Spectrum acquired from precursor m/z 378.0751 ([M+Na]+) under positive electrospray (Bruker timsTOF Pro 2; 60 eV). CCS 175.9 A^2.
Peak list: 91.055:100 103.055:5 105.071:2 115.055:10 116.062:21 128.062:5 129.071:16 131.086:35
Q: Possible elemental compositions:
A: C17H16F3NO2S (+1.4 ppm), C12H12ClF2N9 (-3.8 ppm), C8H15F5N5O3P (+7.4 ppm); 110 CHNOPSFCl formulas within 10 ppm
Q: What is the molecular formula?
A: C17H16F3NO2S
Q: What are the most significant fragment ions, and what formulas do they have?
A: 128.062 C10H8+; 116.062 C9H8+; 91.055 C7H7+
Q: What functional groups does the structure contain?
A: sulfonamide, benzene ring, trifluoromethyl
Q: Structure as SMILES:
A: O=S(=O)(NC(c1ccccc1)C1CC1)c1ccccc1C(F)(F)F
Q: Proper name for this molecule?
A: N-[cyclopropyl(phenyl)methyl]-2-(trifluoromethyl)benzene-1-sulfonamide
